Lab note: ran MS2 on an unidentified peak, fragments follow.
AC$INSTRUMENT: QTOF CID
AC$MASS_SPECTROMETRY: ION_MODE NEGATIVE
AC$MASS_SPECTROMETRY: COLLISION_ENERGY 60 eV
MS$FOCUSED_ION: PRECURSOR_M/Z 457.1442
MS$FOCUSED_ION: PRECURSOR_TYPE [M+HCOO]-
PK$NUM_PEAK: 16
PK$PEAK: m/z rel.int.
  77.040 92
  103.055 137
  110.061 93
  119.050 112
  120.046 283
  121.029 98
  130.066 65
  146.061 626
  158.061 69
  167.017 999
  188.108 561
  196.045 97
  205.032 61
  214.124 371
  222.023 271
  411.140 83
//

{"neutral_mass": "412.1457", "precursor_ion": "C23H25N2O6S-", "fragments": "222.023 C10H8NO3S-, 214.124 C14H16NO-, 188.108 C12H14NO-, 167.017 C8H7O2S-, 146.061 C9H8NO-, 120.046 C7H6NO-, 119.050 C8H7O-, 103.055 C8H7-", "formula": "C22H24N2O4S", "rdbe": "12", "groups": "amide, sulfone, benzene ring, piperidine", "smiles": "O=C(c1ccccc1)N1CCCC(C(=O)NCc2ccc3c(c2)CCS3(=O)=O)C1"}
